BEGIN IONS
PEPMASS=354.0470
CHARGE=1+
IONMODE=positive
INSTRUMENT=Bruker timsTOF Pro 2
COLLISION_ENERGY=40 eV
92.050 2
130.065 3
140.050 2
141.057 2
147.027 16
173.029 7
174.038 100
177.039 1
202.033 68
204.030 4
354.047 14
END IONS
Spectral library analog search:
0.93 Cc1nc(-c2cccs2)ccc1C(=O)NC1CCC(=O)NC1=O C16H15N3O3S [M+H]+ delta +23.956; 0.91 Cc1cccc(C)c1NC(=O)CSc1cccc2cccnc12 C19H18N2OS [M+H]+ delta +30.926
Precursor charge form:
[M+H]+
exact_mass_neutral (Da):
353.0390
From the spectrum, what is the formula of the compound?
C18H12ClN3OS
Annotated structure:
c1(C#N)cc(NC(=O)c2ccc(-c3cccs3)nc2C)ccc1Cl
